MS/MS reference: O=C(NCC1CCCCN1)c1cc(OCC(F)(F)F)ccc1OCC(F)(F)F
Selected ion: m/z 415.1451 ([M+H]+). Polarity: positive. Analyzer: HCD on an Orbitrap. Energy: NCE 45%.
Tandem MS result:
<5%: 82.0647 [C5H8N+]
5-30%: 44.0493 [C2H6N+],56.0493 [C3H6N+],79.0539 [C6H7+],84.0806 [C5H10N+],232.0966 [C13H14NO3+],315.1078 [C15H16F3NO3+]
>30%: 81.0696 [C6H9+],98.0962 [C6H12N+],301.0292 [C11H7F6O3+],398.1183 [C17H18F6NO3+]
